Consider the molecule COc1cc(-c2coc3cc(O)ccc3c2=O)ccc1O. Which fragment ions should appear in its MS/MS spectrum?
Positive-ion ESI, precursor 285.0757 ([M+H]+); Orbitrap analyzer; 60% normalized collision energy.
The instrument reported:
ABUNDANT (>30%): 134.036, 137.023, 197.060, 213.055, 214.063, 225.055, 253.050, 269.045, 270.052
LESS ABUNDANT (5-30%): 89.038, 141.070, 158.073, 169.065, 185.060, 186.068, 196.052
